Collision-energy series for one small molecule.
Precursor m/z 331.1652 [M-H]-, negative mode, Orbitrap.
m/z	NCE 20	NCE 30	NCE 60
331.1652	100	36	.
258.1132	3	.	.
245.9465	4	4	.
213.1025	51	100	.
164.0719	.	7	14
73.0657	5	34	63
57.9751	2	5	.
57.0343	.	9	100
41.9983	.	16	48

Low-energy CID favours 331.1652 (C18H23N2O4-), whereas high-energy CID favours 57.0343 (C3H5O-).
{"fragments": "213.1025 C13H13N2O-; 164.0719 C9H10NO2-; 73.0657 C4H9O-; 57.0343 C3H5O-; 41.9983 CNO-", "formula": "C18H24N2O4", "smiles": "CC(C)(C)OC(=O)N1CC2CC1C(C(=O)O)N2Cc1ccccc1"}
